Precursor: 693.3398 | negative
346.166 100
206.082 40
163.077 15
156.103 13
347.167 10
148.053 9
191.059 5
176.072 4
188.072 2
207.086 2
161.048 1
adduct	[2M-H]-
formula	C19H25NO5
smiles	COc1ccc2c(c1)CC(C(=O)NCC1(C(=O)O)CCCCC1)CO2
instrument	Bruker timsTOF Pro 2
collision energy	60 eV
ccs	253.0
